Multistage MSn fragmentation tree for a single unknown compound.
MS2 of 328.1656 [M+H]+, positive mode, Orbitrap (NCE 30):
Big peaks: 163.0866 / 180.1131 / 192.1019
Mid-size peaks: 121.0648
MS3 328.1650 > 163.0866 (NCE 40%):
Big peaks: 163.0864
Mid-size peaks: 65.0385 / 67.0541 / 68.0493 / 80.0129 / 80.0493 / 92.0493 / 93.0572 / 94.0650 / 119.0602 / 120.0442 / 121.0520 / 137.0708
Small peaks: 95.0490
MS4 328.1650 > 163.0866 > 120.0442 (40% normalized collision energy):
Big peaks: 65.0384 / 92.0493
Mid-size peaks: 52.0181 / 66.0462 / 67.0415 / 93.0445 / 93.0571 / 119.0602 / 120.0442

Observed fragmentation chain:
C18H22N3O3+ -(C9H11NO2)-> C9H11N2O+ -(C2H5N)-> C7H6NO+
Elemental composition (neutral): C18H21N3O3. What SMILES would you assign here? C(C(=O)NCCn1nc(C2CC2)ccc1=O)c1ccccc1OC.
